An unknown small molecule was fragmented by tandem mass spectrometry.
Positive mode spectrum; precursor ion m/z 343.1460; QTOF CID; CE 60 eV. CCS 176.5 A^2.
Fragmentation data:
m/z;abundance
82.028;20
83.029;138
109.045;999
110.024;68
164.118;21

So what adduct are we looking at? [M+H]+. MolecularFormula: C19H19FN2O3. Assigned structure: CN(Cc1cccc(F)c1)C(=O)CN1C(=O)C2C3C=CC(C3)C2C1=O.
